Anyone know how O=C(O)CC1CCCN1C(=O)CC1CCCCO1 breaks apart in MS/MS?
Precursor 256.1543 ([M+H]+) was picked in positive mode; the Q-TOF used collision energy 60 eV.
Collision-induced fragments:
**abundant** 85.0659 [C5H9O+] 79.0555 [C6H7+] 70.0659 [C4H8N+]
**less abundant** 114.0560 [C5H8NO2+] 81.0705 [C6H9+] 77.0400 [C6H5+] 68.0500 [C4H6N+]
**low abundance** 130.0853 [C6H12NO2+] 67.0553 [C5H7+]
